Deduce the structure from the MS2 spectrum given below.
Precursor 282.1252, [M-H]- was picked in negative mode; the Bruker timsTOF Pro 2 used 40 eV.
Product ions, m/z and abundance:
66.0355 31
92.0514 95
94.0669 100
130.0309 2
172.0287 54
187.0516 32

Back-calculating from [M-H]-, 282.1252 + 1.0073 yields a neutral mass of 283.1325 Da.
21 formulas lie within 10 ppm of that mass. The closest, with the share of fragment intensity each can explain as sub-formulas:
C9H17N9S -1.0 ppm, 100%
C7H19FN7O2P +1.0 ppm, 100%
C16H17N3O2 +1.4 ppm, 100%
C14H22NO3P -4.4 ppm, 100%
C11H18ClN7 +4.4 ppm, 100%
Fragment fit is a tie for C16H17N3O2 and C9H17N9S. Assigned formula C16H17N3O2 (+1.4 ppm, RDBE 10).
Fragment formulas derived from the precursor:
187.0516 C10H7N2O2-, loss of C6H9N
172.0287 C9H4N2O2-, loss of C7H12N
94.0669 C6H8N-, loss of C10H8N2O2
92.0514 C6H6N-, loss of C10H10N2O2
66.0355 C4H4N-, loss of C12H12N2O2
Bond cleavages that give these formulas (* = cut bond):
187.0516 *C(=O)Nc1cccc2c1CN(C)C2=O
172.0287 *C(=O)Nc1cccc2c1CN(*)C2=O
94.0669 *C1(C#N)CCCC1
92.0514 *C1(C#N)CCCC1
So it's CN1Cc2c(NC(=O)C3(C#N)CCCC3)cccc2C1=O, which fits C16H17N3O2.
